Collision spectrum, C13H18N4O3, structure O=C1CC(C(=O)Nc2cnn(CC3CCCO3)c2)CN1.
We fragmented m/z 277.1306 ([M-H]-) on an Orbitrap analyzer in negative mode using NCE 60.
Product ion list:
41.9981 : 1000 CNO-; 98.0244 : 168 C4H4NO2-; 108.0198 : 543 C4H2N3O-
